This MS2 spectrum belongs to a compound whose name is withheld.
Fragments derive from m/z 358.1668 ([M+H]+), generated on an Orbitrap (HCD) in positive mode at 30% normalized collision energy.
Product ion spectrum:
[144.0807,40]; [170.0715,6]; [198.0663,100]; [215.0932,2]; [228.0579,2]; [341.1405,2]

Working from [M+H]+: M = 358.1668 - 1.0073 = 357.1595 Da.
5 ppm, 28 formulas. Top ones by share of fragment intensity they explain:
C21H19N5O +1.6 ppm, 100%
C18H20FN5O2 -1.6 ppm, 100%
C9H22F2N9O2P -1.9 ppm, 99%
C19H24N3O2P -3.1 ppm, 100%
C20H24ClN3O -3.5 ppm, 99%
Result: C21H19N5O (+1.6 ppm, RDBE 15). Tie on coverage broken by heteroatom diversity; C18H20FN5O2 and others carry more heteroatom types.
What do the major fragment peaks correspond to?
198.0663 C11H8N3O+, loss of C10H12N2
170.0715 C10H8N3+, loss of C11H12N2O
144.0807 C10H10N+, loss of C11H10N4O
Any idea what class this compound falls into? Benzenoids > Benzene and substituted derivatives > Benzoic acids and derivatives
Correct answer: O=C(NCCc1c[nH]c2ccccc12)c1cccc(Nc2ncccn2)c1 with formula C21H19N5O
